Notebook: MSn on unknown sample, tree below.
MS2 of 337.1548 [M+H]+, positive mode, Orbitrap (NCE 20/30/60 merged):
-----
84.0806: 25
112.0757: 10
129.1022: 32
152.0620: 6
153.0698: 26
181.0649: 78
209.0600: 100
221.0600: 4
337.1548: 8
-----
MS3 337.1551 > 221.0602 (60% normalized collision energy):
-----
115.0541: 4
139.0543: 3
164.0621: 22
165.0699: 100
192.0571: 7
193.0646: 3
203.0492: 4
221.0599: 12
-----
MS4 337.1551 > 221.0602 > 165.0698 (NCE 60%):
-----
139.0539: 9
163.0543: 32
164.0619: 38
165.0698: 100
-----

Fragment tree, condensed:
C20H21N2O3+ -(C5H12N2O)-> C15H9O2+ -(C2O2)-> C13H9+
1. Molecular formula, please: C20H20N2O3
2. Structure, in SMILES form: NC(=O)C1CCCN(C(=O)Cc2cc3c(ccc4ccccc43)o2)C1
